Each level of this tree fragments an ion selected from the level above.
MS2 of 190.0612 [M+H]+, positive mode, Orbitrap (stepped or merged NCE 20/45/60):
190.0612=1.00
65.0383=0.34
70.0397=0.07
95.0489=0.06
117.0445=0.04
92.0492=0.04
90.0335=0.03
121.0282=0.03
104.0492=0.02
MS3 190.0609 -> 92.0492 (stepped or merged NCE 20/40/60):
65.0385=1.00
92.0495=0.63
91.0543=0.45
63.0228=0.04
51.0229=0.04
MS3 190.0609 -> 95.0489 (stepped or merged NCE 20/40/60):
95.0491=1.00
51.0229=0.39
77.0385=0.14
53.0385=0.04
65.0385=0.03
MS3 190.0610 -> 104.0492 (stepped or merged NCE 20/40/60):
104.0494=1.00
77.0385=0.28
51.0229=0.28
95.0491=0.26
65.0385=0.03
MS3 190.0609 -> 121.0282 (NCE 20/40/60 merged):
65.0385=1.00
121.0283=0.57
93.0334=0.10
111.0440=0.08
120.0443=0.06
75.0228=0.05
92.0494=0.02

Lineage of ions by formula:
C9H8N3O2+ -(C3HN3O)-> C6H7O+
C9H8N3O2+ -(C2H3N3)-> C7H5O2+
{"formula": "C9H7N3O2", "smiles": "O=C(O)c1cccc(-n2cncn2)c1"}
